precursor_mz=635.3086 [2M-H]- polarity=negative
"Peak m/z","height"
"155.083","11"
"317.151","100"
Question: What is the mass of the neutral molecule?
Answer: 318.1580
Question: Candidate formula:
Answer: C17H22N2O4
Question: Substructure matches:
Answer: carboxylic acid, amide, lactam, benzene ring
Question: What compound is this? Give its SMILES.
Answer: CN1CCC(C(=O)NCC(C)(C(=O)O)c2ccccc2)CC1=O
Question: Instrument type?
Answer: Bruker timsTOF Pro 2
Question: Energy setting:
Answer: 20 eV
Question: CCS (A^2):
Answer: 248.4
